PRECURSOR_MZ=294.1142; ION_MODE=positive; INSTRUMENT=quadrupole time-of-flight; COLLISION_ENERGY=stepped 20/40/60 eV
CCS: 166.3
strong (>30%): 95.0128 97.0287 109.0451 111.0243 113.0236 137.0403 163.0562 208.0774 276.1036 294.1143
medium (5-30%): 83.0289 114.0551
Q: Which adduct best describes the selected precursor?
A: [M+H]+
Q: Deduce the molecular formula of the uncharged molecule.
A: C15H16FNO4
Q: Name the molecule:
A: 1-[3-(4-fluorophenoxy)pyrrolidine-1-carbonyl]cyclopropane-1-carboxylic acid
Q: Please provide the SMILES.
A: O=C(O)C1(C(=O)N2CCC(Oc3ccc(F)cc3)C2)CC1
